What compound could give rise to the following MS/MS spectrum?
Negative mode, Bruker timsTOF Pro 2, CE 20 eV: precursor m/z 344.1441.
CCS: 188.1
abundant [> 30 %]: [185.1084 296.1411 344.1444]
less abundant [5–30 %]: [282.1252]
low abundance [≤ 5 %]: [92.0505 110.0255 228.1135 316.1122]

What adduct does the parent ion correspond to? [M-H]-. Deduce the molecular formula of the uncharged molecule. C18H23N3O2S. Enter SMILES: c1(-n2ncc(C(=O)NCC3(O)CCSC3)c2CCC)ccccc1.
